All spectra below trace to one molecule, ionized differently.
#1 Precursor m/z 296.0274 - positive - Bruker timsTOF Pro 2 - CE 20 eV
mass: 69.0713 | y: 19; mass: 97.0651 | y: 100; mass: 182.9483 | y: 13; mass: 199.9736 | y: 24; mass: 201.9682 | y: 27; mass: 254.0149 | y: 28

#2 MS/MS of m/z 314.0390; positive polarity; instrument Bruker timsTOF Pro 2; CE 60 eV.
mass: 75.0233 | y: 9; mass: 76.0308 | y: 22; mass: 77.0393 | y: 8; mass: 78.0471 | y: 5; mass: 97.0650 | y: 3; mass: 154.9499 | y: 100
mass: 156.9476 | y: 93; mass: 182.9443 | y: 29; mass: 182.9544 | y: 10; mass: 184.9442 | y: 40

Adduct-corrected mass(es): 313.0307 from 296.0274 as [M+H-H2O]+, 313.0317 from 314.0390 as [M+H]+.
formula	C13H16BrNO3
fragments	from the [M+H-H2O]+ precursor, 97.0651 C6H9O+; 69.0713 C5H9+
name	3-[(2-bromophenyl)formamido]-3-methylpentanoic acid
smiles	CCC(C)(CC(=O)O)NC(=O)c1ccccc1Br
